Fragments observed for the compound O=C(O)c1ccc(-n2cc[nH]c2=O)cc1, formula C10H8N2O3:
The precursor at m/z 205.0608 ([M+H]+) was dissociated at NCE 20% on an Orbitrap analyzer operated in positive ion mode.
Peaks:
m=205.0607 i=100 = C10H9N2O3+
m=161.0709 i=24 = C9H9N2O+
m=187.0502 i=6 = C10H7N2O2+
m=118.0651 i=3
